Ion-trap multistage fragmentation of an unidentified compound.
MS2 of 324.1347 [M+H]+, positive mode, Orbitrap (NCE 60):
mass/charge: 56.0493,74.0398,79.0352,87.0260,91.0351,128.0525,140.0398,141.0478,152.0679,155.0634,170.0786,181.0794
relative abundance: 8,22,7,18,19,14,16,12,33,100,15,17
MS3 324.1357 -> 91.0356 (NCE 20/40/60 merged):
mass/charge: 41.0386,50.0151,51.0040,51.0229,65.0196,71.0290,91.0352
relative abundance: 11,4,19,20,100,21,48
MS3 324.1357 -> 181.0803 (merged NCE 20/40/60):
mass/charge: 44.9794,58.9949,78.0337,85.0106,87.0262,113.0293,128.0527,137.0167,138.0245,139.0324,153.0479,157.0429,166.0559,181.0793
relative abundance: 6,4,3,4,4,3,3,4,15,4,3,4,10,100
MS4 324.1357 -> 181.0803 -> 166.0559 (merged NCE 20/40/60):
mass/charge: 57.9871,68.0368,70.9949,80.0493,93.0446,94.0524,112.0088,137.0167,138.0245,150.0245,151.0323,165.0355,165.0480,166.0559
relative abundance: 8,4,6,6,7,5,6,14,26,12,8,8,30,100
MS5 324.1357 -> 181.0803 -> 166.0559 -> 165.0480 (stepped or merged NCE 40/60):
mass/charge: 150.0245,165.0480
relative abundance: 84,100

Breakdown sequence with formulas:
C13H21F3N3OS+ -(C9H16FN3OS)-> C4H5F2+
Which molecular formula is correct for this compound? C13H20F3N3OS
Candidate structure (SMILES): N1(CC(C)(O)C(F)(F)F)CCN(c2ncc(CC)s2)CC1
